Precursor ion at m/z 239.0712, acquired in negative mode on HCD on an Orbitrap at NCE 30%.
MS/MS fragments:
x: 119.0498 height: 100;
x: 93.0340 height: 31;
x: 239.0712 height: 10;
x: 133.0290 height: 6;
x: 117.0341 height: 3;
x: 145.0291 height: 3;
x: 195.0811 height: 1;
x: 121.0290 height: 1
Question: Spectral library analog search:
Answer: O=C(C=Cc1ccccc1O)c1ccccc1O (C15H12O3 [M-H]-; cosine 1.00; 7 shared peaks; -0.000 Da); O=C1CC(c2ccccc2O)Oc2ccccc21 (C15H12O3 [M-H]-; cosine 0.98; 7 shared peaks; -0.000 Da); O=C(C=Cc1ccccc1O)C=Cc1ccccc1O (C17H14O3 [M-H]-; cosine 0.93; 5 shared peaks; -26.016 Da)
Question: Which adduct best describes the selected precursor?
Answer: [M-H]-
Question: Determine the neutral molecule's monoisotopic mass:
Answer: 240.0786
Question: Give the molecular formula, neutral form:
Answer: C15H12O3
Question: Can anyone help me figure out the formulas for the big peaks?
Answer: 133.0290 C8H5O2-, 119.0498 C8H7O-, 117.0341 C8H5O-, 93.0340 C6H5O-
Question: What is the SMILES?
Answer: O=C1CC(O)(c2ccccc2)Oc2ccccc21
Question: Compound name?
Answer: 2-hydroxyflavanone
